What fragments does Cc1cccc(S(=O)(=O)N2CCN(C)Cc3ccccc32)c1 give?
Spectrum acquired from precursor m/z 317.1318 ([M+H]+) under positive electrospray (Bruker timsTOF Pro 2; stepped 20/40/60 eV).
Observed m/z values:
91.0552 [135]
117.0583 [429]
118.0660 [986]
120.0815 [70]
130.0662 [308]
132.0806 [87]
133.0780 [77]
134.0846 [50]
146.0971 [32]
147.0927 [178]
161.1082 [217]
162.1158 [251]
317.1331 [999]
